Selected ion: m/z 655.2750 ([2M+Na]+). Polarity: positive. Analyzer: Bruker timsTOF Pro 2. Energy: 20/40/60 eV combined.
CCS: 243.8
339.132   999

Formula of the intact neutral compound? C17H20N2O4.
